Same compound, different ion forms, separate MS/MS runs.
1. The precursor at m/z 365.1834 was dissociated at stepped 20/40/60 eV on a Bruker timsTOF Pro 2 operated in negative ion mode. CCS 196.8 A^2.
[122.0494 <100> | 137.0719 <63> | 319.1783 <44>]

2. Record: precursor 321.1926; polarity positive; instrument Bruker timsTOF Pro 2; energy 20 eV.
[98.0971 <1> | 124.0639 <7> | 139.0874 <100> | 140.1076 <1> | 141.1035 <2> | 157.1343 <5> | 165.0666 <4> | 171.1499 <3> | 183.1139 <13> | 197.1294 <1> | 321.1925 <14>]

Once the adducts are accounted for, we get 320.1852 from 365.1834 as [M+HCOO]-, 320.1853 from 321.1926 as [M+H]+.
Which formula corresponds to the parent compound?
C16H24N4O3
Major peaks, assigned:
from the [M+HCOO]- precursor, 319.1783 C16H23N4O3-, 137.0719 C7H9N2O-, 122.0494 C6H6N2O-
Q: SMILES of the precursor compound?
COc1ncc(C)cc1NC(=O)NCC1CCN(C(C)=O)CC1
